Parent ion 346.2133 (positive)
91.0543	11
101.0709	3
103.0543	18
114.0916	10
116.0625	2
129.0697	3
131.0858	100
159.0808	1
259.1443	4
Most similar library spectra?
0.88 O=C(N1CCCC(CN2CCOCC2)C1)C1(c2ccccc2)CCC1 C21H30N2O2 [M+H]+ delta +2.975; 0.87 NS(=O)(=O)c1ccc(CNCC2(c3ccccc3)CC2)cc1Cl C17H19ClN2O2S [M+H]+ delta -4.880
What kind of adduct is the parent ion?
[M+H]+
Neutral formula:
C19H27N3O3
Identify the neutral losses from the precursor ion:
C4H9NO (morpholine) to 259.1443
Annotated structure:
O=C(CNC(=O)C1(c2ccccc2)CCC1)NCCN1CCOCC1
Which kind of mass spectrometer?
Bruker timsTOF Pro 2
Which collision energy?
40 eV
Collision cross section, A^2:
177.9
